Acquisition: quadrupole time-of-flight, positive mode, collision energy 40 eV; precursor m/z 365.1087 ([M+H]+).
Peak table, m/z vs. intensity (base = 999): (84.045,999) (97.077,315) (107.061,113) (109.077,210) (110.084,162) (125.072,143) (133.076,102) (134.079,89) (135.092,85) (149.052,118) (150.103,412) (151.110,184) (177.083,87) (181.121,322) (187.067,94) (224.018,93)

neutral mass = 364.1005
precursor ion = C16H18FN4O3S+
fragments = 150.103 C8H12N3+; 97.077 C5H9N2+; 84.045 C4H6NO+
formula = C16H17FN4O3S
rdbe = 10
groups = nitrile, sulfonamide, benzene ring, pyrazole, aryl fluoride
smiles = CCn1cc(C2OCCC2NS(=O)(=O)c2cccc(F)c2C#N)cn1
